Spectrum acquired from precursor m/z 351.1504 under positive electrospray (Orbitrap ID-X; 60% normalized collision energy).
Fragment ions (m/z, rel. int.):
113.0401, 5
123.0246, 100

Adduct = [M+H]+
Neutral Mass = 350.1431
Precursor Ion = C21H20FN2O2+
Fragments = 123.0246 C7H4FO+
Formula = C21H19FN2O2
Rdbe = 13
Groups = amide; aniline nitrogen; benzene ring; furan; aryl fluoride
Smiles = C1CN(C(CNC(=O)c2cccc(F)c2)c2ccco2)c2ccccc21
